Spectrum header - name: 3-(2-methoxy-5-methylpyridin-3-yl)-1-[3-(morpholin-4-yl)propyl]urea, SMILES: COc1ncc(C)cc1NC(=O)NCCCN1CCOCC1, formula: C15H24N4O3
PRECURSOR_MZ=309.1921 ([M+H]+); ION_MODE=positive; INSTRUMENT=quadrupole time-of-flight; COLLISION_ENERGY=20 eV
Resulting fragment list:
major (>30%)	309.1927 171.1136 222.1246 165.0666 145.1343
moderate (5-30%)	139.0868 128.1076
CCS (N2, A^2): 174.5
